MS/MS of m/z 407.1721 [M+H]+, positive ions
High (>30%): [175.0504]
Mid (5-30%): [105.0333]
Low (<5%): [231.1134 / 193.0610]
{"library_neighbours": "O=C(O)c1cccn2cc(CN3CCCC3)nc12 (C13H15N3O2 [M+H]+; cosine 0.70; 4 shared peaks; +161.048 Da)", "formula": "C22H22N4O4", "fragments": "175.0504 C9H7N2O2+, 105.0333 C7H5O+", "smiles": "COc1ccnc2[nH]cc(C(=O)C(=O)N3CCN(C(=O)c4ccccc4)CC3C)c12", "instrument": "Orbitrap ID-X", "collision_energy": "NCE 30"}
